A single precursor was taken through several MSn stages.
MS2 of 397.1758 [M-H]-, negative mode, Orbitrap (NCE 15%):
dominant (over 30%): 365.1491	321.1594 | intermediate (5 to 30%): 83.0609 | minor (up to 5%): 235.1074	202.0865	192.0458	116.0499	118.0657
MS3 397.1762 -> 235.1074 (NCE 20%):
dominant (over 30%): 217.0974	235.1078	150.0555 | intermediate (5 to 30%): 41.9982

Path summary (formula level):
C22H25N2O5- -(C10H10O2)-> C12H15N2O3-
formula: C22H26N2O5
smiles: COC(=O)C(Cc1ccccc1)NC(=O)CCCNC(=O)c1cccc(OC)c1
